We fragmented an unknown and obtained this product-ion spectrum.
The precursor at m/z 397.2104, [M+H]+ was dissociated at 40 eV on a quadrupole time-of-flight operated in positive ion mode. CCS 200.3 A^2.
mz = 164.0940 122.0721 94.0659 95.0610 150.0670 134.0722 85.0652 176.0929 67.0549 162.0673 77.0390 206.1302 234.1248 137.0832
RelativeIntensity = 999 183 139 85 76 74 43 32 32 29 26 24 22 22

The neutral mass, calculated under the [M+H]+ assumption, is 397.2104 - 1.0073 = 396.2031 Da.
75 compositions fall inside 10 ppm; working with C19H24N8O2 (+2.3 ppm; RDBE 12).
Sub-formulas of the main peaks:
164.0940 C7H10N5+, loss of C12H15N3O2
150.0670 C7H8N3O+, loss of C12H17N5O
134.0722 C7H8N3+, loss of C12H17N5O2
122.0721 C6H8N3+, loss of C13H17N5O2
95.0610 C5H7N2+, loss of C14H18N6O2
What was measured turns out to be CCNc1cnc(-c2noc(C3CCc4nnn(C5CCOCC5)c4C3)n2)cn1, i.e. C19H24N8O2.
